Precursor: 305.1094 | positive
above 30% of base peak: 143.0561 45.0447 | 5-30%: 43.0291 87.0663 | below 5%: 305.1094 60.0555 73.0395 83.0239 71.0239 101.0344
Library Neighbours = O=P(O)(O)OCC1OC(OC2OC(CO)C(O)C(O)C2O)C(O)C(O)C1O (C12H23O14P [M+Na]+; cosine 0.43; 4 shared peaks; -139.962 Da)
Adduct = [M+H]+
Neutral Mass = 304.1019
Formula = C10H16N4O7
Class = Organic oxygen compounds / Organooxygen compounds
Smiles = Nc1nc(=O)c(OC2OC(CO)C(O)C(O)C2O)c(N)[nH]1
Name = Vicine
Instrument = Orbitrap ID-X, MSn scans merged into one pseudo-MS2
Collision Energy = merged NCE 20/30/40/60
